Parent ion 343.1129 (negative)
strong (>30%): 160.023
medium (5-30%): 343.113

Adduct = [M-H]-
Candidate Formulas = C12H19F3N2O6 (+1.9 ppm), C18H20N2O3S (+2.1 ppm), C21H16F4 (+4.0 ppm); 81 CHNOPSFCl formulas within 10 ppm
Formula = C18H20N2O3S
Groups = ester; amide; methoxy; benzene ring; thiazole
Smiles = COC(=O)C1(NC(=O)c2cnc(-c3ccccc3)s2)CCCCC1
Instrument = Bruker timsTOF Pro 2
Collision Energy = stepped 20/40 eV
Ccs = 187.0
